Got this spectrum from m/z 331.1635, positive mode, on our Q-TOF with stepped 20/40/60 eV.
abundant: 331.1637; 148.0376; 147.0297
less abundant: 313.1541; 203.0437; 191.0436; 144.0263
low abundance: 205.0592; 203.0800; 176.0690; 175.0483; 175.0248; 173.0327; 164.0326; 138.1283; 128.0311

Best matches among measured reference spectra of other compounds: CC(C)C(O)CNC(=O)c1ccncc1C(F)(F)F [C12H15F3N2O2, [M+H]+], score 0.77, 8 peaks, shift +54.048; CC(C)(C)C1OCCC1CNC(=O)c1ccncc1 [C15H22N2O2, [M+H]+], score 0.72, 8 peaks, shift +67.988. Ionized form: [M+H]+. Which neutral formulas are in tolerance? C18H25ClF2O (+0.1 ppm), C11H19FN8O3 (-0.6 ppm), C16H21F3N2O2 (+2.2 ppm), C9H18F4N8O (+6.8 ppm), C12H28Cl2N4O2 (-8.2 ppm); 44 CHNOPSFCl formulas within 10 ppm. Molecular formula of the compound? C16H21F3N2O2. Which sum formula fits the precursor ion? C16H22F3N2O2+. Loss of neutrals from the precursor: H2O (water) to 313.1541. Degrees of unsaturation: 6. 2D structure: CC(O)(CNC(=O)c1ccncc1C(F)(F)F)C1CCCCC1. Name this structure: N-(2-cyclohexyl-2-hydroxypropyl)-3-(trifluoromethyl)pyridine-4-carboxamide.
